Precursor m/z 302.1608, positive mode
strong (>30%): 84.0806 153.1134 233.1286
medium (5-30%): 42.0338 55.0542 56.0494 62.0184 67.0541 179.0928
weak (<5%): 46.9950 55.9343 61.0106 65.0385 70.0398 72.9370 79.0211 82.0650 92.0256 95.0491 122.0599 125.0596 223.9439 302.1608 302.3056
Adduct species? [M+H]+
Write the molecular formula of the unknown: C15H19N5O2
SMILES: COc1cccc(NC(=O)N2CCCC2Cn2cncn2)c1
MS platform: Orbitrap ID-X, MSn scans merged into one pseudo-MS2
Which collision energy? NCE 15/20/40/60 merged
